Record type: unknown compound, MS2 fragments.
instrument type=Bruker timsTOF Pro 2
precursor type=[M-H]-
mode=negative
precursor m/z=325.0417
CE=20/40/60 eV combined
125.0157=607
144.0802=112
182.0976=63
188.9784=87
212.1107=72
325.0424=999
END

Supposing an [M-H]- ion, M works out to 325.0417 + 1.0073 = 326.0490 Da.
How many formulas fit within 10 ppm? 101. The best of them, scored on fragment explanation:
C13H15N2O4PS -0.1 ppm, 92%
C14H15ClN2O3S -0.7 ppm, 92%
C9H12F2N4O5S -2.1 ppm, 92%
Fragments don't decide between C14H15ClN2O3S and C13H15N2O4PS here. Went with C14H15ClN2O3S (-0.7 ppm, RDBE 8).
Product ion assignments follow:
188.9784 C7H6ClO2S-, loss of C7H8N2O
125.0157 C7H6Cl-, loss of C7H8N2O3S
Likely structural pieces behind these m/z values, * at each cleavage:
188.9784 *S(=O)(=O)Cc1ccccc1Cl
125.0157 *Cc1ccccc1Cl
Candidate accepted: COc1cc(CNS(=O)(=O)Cc2ccccc2Cl)ccn1, C14H15ClN2O3S.
